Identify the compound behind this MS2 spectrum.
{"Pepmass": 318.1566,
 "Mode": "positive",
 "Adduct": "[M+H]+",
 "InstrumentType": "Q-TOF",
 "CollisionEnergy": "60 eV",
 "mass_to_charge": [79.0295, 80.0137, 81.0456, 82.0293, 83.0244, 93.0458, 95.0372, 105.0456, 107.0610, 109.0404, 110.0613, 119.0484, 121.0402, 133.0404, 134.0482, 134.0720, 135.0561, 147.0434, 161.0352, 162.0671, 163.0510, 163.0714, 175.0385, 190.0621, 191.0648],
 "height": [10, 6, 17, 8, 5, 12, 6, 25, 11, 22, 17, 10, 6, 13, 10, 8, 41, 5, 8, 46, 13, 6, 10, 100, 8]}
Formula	C15H19N5O3
Smiles	COc1ccc2nc(C)c(C(=O)N3CC(=O)N(C)C(C)C3)n2n1
